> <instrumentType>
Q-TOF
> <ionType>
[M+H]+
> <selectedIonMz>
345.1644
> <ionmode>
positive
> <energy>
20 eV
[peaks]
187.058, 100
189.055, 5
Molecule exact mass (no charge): 344.1558
State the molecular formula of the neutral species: C19H24N2O2S
Assign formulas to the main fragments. 187.058 C12H11S+
Proposed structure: Cc1ccc(C(NC(=O)CN2CCOC(C)C2)c2cccs2)cc1
